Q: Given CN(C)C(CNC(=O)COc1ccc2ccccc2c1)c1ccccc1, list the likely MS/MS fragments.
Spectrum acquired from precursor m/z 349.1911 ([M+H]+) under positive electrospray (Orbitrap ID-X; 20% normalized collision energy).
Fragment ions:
<peaks>
  <Peak moz="120.081" h="268" annotation="C8H10N+"/>
  <Peak moz="132.081" h="181" annotation="C9H10N+"/>
  <Peak moz="157.065" h="61" annotation="C11H9O+"/>
  <Peak moz="185.060" h="39" annotation="C12H9O2+"/>
  <Peak moz="304.133" h="1000" annotation="C20H18NO2+"/>
  <Peak moz="349.191" h="204" annotation="C22H25N2O2+"/>
</peaks>
